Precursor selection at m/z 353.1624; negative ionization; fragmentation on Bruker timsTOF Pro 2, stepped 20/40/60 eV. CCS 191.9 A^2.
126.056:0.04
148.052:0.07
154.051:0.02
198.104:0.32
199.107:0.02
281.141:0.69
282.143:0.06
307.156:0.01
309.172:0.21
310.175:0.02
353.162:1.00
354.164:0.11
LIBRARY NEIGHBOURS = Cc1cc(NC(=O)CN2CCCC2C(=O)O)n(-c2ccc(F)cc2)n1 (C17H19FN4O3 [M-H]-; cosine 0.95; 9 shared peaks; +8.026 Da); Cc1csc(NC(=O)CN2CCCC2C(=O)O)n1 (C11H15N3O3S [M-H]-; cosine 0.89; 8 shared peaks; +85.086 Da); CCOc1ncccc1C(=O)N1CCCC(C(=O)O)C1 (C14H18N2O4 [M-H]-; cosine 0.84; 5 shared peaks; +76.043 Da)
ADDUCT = [M-H]-
NEUTRAL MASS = 354.1692
FORMULA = C19H22N4O3
PRECURSOR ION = C19H21N4O3-
FRAGMENTS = 309.172 C18H21N4O-, 281.141 C16H17N4O-, 198.104 C12H12N3-, 148.052 C7H6N3O-, 126.056 C6H8NO2-
NEUTRAL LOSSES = CO2 (carbon dioxide) to 309.172
GROUPS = carboxylic acid; amide; tertiary amine; benzene ring; pyrrolidine; pyrazole
SMILES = O=C(CN1CCCC1C(=O)O)Nc1cc(C2CC2)nn1-c1ccccc1
